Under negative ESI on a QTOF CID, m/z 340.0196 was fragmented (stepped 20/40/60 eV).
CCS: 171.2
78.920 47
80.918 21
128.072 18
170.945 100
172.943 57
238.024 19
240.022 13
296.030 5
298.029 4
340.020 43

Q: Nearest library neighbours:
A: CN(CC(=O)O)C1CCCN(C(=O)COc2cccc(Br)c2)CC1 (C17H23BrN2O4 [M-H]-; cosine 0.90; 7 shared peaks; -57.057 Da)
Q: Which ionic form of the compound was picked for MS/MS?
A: [M-H]-
Q: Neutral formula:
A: C14H16BrNO4
Q: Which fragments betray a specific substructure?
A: 78.920 = bromide
Q: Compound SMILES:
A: O=C(O)C1CCCN(C(=O)COc2cccc(Br)c2)C1
Q: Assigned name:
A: 1-[2-(3-bromophenoxy)acetyl]piperidine-3-carboxylic acid
